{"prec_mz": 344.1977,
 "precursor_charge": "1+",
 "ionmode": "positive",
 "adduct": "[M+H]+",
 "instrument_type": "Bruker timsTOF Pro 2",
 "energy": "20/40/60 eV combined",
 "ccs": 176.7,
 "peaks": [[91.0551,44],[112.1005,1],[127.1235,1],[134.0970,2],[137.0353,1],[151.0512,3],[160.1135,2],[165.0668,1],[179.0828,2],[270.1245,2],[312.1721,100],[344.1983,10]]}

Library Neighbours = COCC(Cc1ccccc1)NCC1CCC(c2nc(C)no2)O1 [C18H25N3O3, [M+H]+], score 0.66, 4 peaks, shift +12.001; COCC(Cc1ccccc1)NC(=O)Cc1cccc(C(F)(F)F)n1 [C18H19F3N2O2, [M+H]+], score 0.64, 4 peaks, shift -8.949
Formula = C19H25N3O3
Precursor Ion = C19H26N3O3+
Fragments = 312.1721 C18H22N3O2+; 91.0551 C7H7+
Smiles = COC(=O)c1cnoc1CN1CCC(C)N(Cc2ccccc2)CC1
